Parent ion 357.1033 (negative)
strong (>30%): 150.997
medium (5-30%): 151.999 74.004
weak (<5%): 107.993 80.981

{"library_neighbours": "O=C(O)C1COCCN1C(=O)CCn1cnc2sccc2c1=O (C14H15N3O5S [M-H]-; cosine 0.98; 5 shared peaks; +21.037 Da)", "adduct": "[M-H]-", "formula": "C17H18N4O3S", "smiles": "Cc1cc(C)c(CNC(=O)CCn2cnc3sccc3c2=O)c(=O)[nH]1", "instrument": "Bruker timsTOF Pro 2", "collision_energy": "60 eV", "ccs": "185.9"}
